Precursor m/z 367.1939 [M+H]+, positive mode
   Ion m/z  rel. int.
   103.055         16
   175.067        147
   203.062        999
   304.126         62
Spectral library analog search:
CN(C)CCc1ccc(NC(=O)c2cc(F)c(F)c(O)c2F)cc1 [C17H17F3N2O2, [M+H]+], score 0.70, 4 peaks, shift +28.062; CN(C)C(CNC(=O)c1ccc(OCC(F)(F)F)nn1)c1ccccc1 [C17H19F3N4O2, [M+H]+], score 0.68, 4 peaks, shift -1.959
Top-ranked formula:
C21H23FN4O
Double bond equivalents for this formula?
12
Resolved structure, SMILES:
Cc1nc2cc(F)cc(C(=O)NCC(c3ccccc3)N(C)C)c2nc1C
Instrument:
Bruker timsTOF Pro 2
Which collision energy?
40 eV
CCS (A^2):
190.0
